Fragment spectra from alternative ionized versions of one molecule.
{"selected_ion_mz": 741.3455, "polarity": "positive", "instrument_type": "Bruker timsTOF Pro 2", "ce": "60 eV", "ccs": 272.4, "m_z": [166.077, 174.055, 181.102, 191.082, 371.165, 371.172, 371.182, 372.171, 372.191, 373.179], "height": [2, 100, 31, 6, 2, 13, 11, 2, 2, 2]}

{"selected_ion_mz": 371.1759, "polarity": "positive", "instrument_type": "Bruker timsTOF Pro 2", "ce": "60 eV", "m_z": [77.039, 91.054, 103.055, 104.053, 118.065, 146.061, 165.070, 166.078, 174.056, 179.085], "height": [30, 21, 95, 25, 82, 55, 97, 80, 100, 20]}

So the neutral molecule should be 370.1691 from 741.3455 as [2M+H]+; 370.1686 from 371.1759 as [M+H]+.
FORMULA: C24H22N2O2
FRAGMENTS: from the [M+H]+ precursor, 174.056 C10H8NO2+, 166.078 C13H10+, 165.070 C13H9+, 118.065 C8H8N+, 103.055 C8H7+
SMILES: O=C1CCc2cc(C(=O)NCC(c3ccccc3)c3ccccc3)ccc2N1
